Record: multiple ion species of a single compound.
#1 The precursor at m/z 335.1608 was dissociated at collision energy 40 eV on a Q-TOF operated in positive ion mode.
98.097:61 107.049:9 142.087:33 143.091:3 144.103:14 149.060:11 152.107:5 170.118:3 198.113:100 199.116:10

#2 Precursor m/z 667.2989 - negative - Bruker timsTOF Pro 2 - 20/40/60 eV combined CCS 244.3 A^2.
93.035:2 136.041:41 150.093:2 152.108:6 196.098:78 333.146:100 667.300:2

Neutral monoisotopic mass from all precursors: 334.1535 from 335.1608 as [M+H]+, 334.1531 from 667.2989 as [2M-H]-.
Formula: C17H22N2O5
Fragments: from the [M+H]+ precursor, 198.113 C10H16NO3+; 149.060 C9H9O2+; 144.103 C7H14NO2+; 142.087 C7H12NO2+; 98.097 C6H12N+
Smiles: C1CC(C)C(C(=O)O)N(C(=O)CCOc2ccc(C(N)=O)cc2)C1
Name: 1-[3-(4-carbamoylphenoxy)propanoyl]-3-methylpiperidine-2-carboxylic acid
